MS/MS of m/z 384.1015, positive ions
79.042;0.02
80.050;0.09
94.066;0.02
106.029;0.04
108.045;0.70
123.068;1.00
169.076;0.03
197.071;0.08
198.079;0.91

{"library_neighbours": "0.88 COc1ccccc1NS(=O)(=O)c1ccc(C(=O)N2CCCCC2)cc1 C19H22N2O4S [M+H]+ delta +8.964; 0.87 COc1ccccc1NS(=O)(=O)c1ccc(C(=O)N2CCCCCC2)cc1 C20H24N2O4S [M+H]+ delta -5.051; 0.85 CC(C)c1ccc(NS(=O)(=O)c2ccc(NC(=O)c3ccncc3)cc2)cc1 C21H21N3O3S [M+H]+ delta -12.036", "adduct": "[M+H]+", "neutral_mass": "383.0940", "candidate_formulas": "C19H17N3O4S (+0.6 ppm), C16H24ClF2NOS2 (-3.6 ppm), C16H21N3O4S2 (-8.2 ppm), C10H20F3N3O7S (-8.3 ppm); 143 CHNOPSFCl formulas within 10 ppm", "formula": "C19H17N3O4S", "precursor_ion": "C19H18N3O4S+", "fragments": "197.071 C12H9N2O+; 123.068 C7H9NO+; 108.045 C6H6NO+; 106.029 C6H4NO+; 80.050 C5H6N+", "smiles": "COc1ccccc1NS(=O)(=O)c1ccc(NC(=O)c2ccncc2)cc1", "instrument": "Bruker timsTOF Pro 2", "collision_energy": "40 eV", "ccs": "187.2"}
